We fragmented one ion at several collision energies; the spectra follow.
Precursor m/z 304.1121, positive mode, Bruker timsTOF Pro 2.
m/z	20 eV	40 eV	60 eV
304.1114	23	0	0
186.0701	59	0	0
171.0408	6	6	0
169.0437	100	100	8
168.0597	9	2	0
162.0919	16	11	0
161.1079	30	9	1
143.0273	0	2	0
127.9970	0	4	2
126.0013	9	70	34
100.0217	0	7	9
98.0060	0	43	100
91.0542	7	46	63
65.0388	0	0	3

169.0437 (C7H9N2OS+) rules the low-energy spectrum, and 98.0060 (C4H4NS+) rules the high-energy one.
ADDUCT: [M+H]+
FORMULA: C15H17N3O2S
SMILES: Cc1ncc(C(=O)NCCNC(=O)Cc2ccccc2)s1
NAME: N-{2-[(2-methyl-1,3-thiazol-5-yl)formamido]ethyl}-2-phenylacetamide
